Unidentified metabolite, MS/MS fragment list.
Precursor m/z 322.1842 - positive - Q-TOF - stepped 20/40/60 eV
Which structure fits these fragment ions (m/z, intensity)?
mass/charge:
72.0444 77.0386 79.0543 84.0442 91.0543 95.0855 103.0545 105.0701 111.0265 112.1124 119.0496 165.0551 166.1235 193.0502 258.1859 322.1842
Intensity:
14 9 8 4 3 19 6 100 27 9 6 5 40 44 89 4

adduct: [M+H]+
neutral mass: 321.1763
fragments: 258.1859 C17H24NO+, 166.1235 C10H16NO+, 105.0701 C8H9+, 95.0855 C7H11+, 72.0444 C3H6NO+
diagnostic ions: 77.0386 = phenyl
formula: C18H27NO2S
rdbe: 6
smiles: Cc1ccccc1C1(CNC(=O)CCS(C)=O)CCCCC1
